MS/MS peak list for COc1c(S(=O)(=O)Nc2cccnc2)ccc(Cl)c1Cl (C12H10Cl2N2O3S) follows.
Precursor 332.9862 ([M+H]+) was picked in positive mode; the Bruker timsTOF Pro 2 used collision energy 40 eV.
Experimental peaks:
large [above 30% of base peak]: 94.0529 | medium [5-30%]: 67.0420, 93.0450 | small [below 5%]: 207.0434
CCS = 171.7
